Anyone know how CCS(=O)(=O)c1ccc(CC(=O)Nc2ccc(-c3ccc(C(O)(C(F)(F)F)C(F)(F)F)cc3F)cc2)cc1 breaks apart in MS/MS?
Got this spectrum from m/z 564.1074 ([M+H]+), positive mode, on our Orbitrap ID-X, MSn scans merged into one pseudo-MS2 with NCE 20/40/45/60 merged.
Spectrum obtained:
(65.038 18) (91.054 38) (107.049 76) (121.010 34) (122.018 28) (139.021 100) (187.079 72)
